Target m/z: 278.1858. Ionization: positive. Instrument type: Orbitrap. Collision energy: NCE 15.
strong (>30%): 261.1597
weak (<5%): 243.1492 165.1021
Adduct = [M+NH4]+
Formula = C15H20N2O2
Fragments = 261.1597 C15H21N2O2+
Neutral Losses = H3N (ammonia from the adduct) to 261.1597
Smiles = CC(=O)Nc1cccc(NC(=O)C2CC2(C)C)c1C
